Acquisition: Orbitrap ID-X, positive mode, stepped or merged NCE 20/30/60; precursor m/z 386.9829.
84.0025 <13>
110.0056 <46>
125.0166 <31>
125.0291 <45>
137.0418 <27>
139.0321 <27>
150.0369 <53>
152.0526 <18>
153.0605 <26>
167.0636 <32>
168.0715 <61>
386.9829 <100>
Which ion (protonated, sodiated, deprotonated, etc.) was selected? [M+H]+. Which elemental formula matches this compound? C14H15BrN2O2S2. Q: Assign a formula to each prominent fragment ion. 168.0715 C8H12N2S+; 150.0369 C8H8NS+; 110.0056 C5H4NS+. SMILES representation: CC(C)C(=NNS(=O)(=O)c1ccc(Br)cc1)c1cccs1.
